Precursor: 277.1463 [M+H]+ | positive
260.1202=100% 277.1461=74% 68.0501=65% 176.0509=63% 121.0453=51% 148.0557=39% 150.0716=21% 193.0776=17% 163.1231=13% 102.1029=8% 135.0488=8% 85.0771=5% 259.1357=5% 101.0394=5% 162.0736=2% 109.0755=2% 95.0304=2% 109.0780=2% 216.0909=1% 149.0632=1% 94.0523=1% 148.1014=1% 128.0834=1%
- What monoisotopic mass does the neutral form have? 276.1386
- Which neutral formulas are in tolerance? C6H19ClF2N8 (+0.4 ppm), C14H17FN4O (+1.4 ppm), C13H24O4S (-1.8 ppm), C17H16N4 (+5.5 ppm); 16 CHNOPSFCl formulas within 10 ppm
- Which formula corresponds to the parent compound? C14H17FN4O
- Annotated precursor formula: C14H18FN4O+
- Interpreted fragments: 260.1202 C14H15FN3O+, 176.0509 C10H7FNO+, 150.0716 C9H9FN+, 148.0557 C9H7FN+, 68.0501 C4H6N+
- How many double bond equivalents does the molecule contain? 8
- Output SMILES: Cc1ccc(F)c2[nH]c(C(=O)N3CC(N)C(N)C3)cc12
- Known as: rac-(3R,4R)-1-(7-fluoro-4-methyl-1H-indole-2-carbonyl)pyrrolidine-3,4-diamine
- Which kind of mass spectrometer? Bruker timsTOF Pro 2
- CE: 20/40/60 eV combined
- CCS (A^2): 170.7
